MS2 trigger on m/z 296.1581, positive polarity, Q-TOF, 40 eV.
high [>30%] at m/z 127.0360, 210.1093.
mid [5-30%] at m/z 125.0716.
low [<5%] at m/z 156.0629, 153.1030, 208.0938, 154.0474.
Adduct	[M+H]+
Formula	C15H19F2N3O
Smiles	O=C1NCCN1C1CCN(Cc2cc(F)cc(F)c2)CC1
